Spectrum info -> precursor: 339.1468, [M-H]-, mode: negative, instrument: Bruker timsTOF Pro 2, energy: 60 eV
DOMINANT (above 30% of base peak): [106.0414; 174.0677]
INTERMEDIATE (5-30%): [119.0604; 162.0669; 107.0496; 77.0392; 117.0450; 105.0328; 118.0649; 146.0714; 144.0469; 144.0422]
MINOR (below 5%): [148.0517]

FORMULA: C18H20N4O3
SMILES: COc1ccccc1CC(=O)NCc1c(C)nc2cc(=O)[nH]n2c1C
NAME: N-({5,7-dimethyl-2-oxo-1H,2H-pyrazolo[1,5-a]pyrimidin-6-yl}methyl)-2-(2-methoxyphenyl)acetamide
